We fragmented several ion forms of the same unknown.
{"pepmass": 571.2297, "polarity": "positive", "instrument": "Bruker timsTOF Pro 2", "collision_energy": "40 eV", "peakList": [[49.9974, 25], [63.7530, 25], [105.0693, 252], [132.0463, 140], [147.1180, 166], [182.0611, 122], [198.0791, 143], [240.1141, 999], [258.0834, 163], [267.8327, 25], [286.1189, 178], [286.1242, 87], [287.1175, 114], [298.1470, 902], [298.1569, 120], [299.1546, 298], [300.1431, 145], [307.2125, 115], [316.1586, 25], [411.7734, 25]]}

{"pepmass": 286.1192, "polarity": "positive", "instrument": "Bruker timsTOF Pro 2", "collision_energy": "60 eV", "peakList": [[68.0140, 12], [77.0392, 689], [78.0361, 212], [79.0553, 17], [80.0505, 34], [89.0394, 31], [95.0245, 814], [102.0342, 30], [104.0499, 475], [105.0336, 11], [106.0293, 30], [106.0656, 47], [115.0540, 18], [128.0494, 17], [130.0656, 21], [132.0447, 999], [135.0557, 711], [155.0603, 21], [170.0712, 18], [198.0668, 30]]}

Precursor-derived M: 285.1112 from 571.2297 as [2M+H]+; 285.1119 from 286.1192 as [M+H]+.
Formula	C15H15N3O3
Fragments	from the [2M+H]+ precursor, 286.1189 C15H16N3O3+; 240.1141 C14H14N3O+; 132.0463 C8H6NO+
Smiles	O=C(O)Cc1cccc(NC(=O)c2cnn(C3CC3)c2)c1
